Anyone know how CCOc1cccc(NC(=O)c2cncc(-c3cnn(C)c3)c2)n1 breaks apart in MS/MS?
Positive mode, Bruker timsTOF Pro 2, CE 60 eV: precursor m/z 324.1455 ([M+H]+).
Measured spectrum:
Large (30-100%): m/z 131.061 158.072
Medium (5-30%): m/z 77.039 90.034 94.029 104.050 117.045 118.054 137.035 143.048 160.087 185.083
